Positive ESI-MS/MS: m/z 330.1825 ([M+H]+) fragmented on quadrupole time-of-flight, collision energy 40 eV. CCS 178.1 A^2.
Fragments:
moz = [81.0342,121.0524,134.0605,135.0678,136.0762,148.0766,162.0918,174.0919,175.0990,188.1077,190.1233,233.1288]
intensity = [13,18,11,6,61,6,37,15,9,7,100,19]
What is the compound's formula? C18H23N3O3
Rings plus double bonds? 9
Detected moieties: methoxy; aniline nitrogen; urea; benzene ring; piperidine; furan
Identify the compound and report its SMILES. COc1ccccc1N1CCC(NC(=O)NCc2ccco2)CC1
